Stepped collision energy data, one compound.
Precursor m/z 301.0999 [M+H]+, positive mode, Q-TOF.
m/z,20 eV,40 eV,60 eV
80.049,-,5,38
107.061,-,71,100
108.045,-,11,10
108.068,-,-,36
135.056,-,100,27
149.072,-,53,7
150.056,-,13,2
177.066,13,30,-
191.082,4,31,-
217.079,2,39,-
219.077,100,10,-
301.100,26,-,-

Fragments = 217.079 C9H11F2N2O2+, 177.066 C9H9N2O2+
Formula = C13H14F2N2O4
Smiles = CC(=O)Nc1cc(NC(C)=O)cc(C(=O)OCC(F)F)c1
Name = 2,2-difluoroethyl 3,5-diacetamidobenzoate
